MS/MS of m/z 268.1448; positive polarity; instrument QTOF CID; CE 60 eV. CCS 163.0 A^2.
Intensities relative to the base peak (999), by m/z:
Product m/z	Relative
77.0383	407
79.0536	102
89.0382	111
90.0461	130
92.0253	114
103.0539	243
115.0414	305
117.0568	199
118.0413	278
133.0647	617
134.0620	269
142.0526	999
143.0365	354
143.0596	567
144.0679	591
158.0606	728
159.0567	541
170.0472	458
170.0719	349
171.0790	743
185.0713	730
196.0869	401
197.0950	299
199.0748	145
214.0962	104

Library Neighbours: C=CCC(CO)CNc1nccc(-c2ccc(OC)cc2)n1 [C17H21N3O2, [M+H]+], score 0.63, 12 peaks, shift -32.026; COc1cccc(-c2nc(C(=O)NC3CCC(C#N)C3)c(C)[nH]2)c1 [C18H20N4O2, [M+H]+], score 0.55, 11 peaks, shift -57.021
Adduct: [M+H-NH3]+
Formula: C16H20N4O
Fragments: 185.0713 C11H9N2O+; 144.0679 C9H8N2+; 142.0526 C9H6N2+
Groups: methoxy, primary amine, benzene ring, piperidine, pyrimidine
Smiles: c1(N2CCC(N)CC2)nccc(-c2ccc(OC)cc2)n1
